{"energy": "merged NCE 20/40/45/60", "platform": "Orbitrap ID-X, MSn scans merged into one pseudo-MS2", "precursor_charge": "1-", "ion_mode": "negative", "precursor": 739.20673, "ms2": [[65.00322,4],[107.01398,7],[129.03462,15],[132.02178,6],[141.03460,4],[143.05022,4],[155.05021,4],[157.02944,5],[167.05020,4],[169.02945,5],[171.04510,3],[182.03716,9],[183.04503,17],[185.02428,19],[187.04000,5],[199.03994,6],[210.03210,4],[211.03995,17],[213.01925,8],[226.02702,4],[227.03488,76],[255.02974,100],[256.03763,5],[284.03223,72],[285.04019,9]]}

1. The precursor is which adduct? [M-H]-
2. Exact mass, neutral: 740.2164
3. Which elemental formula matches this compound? C33H40O19
4. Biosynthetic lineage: Shikimates and Phenylpropanoids / Flavonoids / Flavonols
5. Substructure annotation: phenol; alcohol; glycoside; benzene ring
6. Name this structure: Clitorin
7. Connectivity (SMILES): CC1OC(OCC2OC(Oc3c(-c4ccc(O)cc4)oc4cc(O)cc(O)c4c3=O)C(OC3OC(C)C(O)C(O)C3O)C(O)C2O)C(O)C(O)C1O
8. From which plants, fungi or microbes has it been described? Lysimachia nummularia, Lysimachia fortunei and 12 more
